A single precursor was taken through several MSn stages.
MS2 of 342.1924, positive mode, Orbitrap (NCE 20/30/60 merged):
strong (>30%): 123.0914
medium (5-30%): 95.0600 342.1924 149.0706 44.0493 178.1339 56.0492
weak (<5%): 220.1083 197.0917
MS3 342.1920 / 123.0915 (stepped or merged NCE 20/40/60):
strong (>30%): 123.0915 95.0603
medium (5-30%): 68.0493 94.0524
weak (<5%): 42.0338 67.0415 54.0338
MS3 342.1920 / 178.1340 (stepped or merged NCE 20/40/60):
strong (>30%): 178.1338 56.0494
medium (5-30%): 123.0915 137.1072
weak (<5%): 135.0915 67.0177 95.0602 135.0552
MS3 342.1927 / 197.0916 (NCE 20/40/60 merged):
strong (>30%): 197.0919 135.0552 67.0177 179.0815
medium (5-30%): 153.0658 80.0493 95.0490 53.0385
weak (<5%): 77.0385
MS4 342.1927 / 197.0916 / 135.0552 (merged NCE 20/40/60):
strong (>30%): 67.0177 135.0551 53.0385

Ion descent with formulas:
C18H24N5O2+, minus C11H13N3O2 gives C7H11N2+
C18H24N5O2+, minus C8H8N2O2 gives C10H16N3+
adduct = [M+H]+
formula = C18H23N5O2
smiles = CCn1cnc2c1CCN(C(C)C(=O)Nc1ccc(C(N)=O)cc1)C2
